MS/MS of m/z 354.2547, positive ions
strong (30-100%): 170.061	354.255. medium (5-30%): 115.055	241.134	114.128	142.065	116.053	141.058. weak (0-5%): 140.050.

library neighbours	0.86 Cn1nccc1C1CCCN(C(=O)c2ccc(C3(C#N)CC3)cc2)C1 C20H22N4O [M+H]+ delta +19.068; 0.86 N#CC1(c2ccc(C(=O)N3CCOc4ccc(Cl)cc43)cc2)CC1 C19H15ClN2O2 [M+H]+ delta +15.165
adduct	[M+H]+
neutral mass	353.2467
formula	C22H31N3O
precursor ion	C22H32N3O+
smiles	CCC1CCCN(C(C)(C)CNC(=O)c2ccc(C3(C#N)CC3)cc2)C1
name	4-(1-cyanocyclopropyl)-N-[2-(3-ethylpiperidin-1-yl)-2-methylpropyl]benzamide
instrument	Bruker timsTOF Pro 2
collision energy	20/40/60 eV combined
ccs	200.5
